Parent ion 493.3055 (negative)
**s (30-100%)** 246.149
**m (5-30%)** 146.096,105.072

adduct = [2M-H]-
formula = C15H21NO2
precursor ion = C30H41N2O4-
fragments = 246.149 C15H20NO2-, 146.096 C10H12N-, 105.072 C8H9-
groups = carboxylic acid; tertiary amine; benzene ring; pyrrolidine
smiles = Cc1cccc(C2CCCN2CCC(=O)O)c1C
name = 3-[2-(2,3-dimethylphenyl)pyrrolidin-1-yl]propanoic acid
instrument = Bruker timsTOF Pro 2
collision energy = 40 eV
ccs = 227.7
